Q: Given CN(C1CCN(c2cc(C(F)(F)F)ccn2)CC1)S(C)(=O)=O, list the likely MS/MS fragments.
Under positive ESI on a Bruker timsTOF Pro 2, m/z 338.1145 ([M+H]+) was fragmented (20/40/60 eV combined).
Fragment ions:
low abundance [below 5%]: 126.0154 [C6H2F2N+]; 148.0377 [C6H5F3N+]; 187.0483 [C8H6F3N2+] | less abundant [5-30%]: 146.0215 [C6H3F3N+]; 201.0641 [C9H8F3N2+] | abundant [above 30% of base peak]: 175.0489 [C7H6F3N2+]; 229.0961; 338.1152 [C13H19F3N3O2S+]
Ion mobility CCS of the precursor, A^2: 167.8
